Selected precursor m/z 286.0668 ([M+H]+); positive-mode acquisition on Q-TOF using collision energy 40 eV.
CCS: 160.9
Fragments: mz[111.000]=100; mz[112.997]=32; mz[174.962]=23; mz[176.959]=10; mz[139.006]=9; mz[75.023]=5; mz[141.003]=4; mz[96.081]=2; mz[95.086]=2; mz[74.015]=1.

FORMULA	C13H16ClNO2S
SMILES	CC1=C(C)CN(S(=O)(=O)c2ccc(Cl)cc2)CC1
